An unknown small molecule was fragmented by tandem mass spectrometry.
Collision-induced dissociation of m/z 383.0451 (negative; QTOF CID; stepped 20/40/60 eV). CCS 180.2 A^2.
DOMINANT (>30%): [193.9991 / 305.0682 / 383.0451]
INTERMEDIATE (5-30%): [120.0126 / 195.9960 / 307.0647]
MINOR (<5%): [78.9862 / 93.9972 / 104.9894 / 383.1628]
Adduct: [M-H]-
Formula: C14H16ClF3N2O3S
Smiles: CS(=O)(=O)N1CCCC(C(=O)Nc2ccc(Cl)c(C(F)(F)F)c2)C1
Name: N-[4-chloro-3-(trifluoromethyl)phenyl]-1-methanesulfonylpiperidine-3-carboxamide
